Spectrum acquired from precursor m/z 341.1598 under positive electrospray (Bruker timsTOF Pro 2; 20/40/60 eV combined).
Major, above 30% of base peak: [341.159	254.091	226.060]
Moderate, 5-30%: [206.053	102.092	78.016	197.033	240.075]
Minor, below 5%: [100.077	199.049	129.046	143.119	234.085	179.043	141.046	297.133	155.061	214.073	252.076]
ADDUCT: [M+H]+
FORMULA: C16H19F3N4O
SMILES: OCCN1CCCN(c2nc(C(F)(F)F)nc3ccccc23)CC1
